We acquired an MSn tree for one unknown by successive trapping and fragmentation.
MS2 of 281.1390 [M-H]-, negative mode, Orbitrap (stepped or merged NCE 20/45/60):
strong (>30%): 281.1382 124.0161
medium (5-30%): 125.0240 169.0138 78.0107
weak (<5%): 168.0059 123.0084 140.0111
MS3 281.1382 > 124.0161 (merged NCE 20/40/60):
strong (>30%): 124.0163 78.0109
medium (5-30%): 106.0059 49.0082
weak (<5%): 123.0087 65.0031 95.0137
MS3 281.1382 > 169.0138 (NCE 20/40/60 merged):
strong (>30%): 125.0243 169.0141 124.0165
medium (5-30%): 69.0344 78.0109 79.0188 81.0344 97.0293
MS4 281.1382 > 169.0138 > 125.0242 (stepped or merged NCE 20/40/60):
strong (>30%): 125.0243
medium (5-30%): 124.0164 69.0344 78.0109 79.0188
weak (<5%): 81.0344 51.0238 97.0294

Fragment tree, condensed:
C15H21O5- -(C9H17O2)-> C6H4O3-
C15H21O5- -(C8H16)-> C7H5O5- -(CO2)-> C6H5O3-
Molecular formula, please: C15H22O5. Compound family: Benzenoids > Benzene and substituted derivatives > Benzoic acids and derivatives. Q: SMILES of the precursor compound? CCCCCCCCOC(=O)c1cc(O)c(O)c(O)c1. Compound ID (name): Octyl gallate.
